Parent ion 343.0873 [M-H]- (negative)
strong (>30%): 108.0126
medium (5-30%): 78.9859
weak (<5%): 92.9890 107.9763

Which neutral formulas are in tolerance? C16H16N4O3S (+0.8 ppm), C18H17ClF4 (-2.7 ppm), C11H11F3N8O2 (-3.3 ppm), C13H14F6N2O2 (-4.0 ppm); 45 CHNOPSFCl formulas within 5 ppm. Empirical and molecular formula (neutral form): C16H16N4O3S. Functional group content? amide, sulfonamide, benzene ring, pyrazole. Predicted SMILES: CNS(=O)(=O)CC(=O)Nc1ccc(-n2ncc3ccccc32)cc1. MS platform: Orbitrap ID-X. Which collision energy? NCE 30%.
